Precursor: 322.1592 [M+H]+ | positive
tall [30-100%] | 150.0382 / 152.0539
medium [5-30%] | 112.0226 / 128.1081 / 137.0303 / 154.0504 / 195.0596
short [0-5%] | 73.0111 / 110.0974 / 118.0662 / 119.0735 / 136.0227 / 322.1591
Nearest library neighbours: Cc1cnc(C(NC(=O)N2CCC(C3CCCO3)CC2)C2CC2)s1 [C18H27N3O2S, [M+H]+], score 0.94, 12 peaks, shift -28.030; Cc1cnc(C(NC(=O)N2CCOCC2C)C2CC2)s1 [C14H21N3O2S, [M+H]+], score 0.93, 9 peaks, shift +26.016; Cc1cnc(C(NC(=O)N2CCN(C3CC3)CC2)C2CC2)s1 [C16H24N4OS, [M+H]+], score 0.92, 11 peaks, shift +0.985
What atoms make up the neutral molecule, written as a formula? C16H23N3O2S
Annotation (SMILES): Cc1cnc(C(NC(=O)N2CCC3(CCO3)CC2)C2CC2)s1
Instrument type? Bruker timsTOF Pro 2
CE: 20/40/60 eV combined
Collision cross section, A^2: 177.9
